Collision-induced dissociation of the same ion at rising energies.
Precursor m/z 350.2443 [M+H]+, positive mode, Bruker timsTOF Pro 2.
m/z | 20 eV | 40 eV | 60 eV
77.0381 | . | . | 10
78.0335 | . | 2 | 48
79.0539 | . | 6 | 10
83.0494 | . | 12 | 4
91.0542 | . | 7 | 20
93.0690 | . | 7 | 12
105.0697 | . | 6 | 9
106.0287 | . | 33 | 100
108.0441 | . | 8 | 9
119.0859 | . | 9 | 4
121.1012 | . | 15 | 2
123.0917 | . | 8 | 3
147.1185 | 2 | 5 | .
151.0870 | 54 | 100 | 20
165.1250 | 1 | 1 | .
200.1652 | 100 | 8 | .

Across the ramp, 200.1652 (C11H22NO2+) is the base peak at the low end and 106.0287 (C6H4NO+) at the high end.
Question: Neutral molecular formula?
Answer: C19H31N3O3
Question: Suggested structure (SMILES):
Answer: CN(C)C(=O)c1ccc(CNC(C2CCOCC2)C2(CO)CCC2)[nH]1
